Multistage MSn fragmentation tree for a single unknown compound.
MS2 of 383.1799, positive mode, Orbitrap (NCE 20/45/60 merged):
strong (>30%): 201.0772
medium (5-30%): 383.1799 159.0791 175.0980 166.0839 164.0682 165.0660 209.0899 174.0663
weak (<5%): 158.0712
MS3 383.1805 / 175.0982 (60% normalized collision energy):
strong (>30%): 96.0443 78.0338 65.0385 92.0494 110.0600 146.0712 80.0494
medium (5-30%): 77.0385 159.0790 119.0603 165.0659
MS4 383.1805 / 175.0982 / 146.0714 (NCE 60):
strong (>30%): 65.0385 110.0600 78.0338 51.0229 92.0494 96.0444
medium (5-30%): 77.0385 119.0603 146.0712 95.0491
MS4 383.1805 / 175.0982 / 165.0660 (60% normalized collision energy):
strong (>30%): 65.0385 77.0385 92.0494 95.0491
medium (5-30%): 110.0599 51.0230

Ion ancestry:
C17H22F3N6O+, minus C8H11F3N2O gives C9H11N4+, minus CH3N gives C8H8N3+
Determine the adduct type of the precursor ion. [M+H]+. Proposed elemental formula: C17H21F3N6O. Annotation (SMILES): O=C(NCc1ccnc(-n2ccnc2)c1)NCC1CCN(CC(F)(F)F)C1.
